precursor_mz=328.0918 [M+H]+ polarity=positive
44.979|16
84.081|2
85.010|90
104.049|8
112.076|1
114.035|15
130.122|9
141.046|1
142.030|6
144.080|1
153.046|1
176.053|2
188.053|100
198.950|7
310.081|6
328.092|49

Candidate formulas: C17H14FN3OS (+1.1 ppm), C10H22N3O3PS2 (+1.5 ppm), C7H18ClF3N5O2P (+2.0 ppm), C16H19ClFNOS (-4.5 ppm), C10H18ClF4NO4 (-4.7 ppm); 33 CHNOPSFCl formulas within 5 ppm. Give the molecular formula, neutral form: C17H14FN3OS. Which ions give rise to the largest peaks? 310.081 C17H13FN3S+, 188.053 C11H10NS+. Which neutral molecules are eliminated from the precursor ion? H2O (water) to 310.081. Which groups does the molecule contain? amide, benzene ring, pyridine, thiazole, aryl fluoride. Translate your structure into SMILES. O=C(NCCc1csc(-c2ccccc2)n1)c1ccc(F)cn1. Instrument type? Orbitrap ID-X. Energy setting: stepped or merged NCE 20/30/60.
